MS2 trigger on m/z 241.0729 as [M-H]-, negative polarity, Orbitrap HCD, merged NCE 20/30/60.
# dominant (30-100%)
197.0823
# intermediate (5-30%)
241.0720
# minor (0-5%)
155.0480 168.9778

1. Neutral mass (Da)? 242.0804
2. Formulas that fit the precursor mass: C8H15FO7 (0.0 ppm), C12H10N4O2 (-0.8 ppm), C12H18OS2 (+1.1 ppm), C9H14ClF3N2 (+1.7 ppm); 10 CHNOPSFCl formulas within 5 ppm
3. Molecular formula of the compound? C12H10N4O2
4. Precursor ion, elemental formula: C12H9N4O2-
5. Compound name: 2-(1-methyl-1H-pyrazol-4-yl)imidazo[1,2-a]pyridine-7-carboxylic acid
6. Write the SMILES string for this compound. Cn1cc(-c2cn3ccc(C(=O)O)cc3n2)cn1
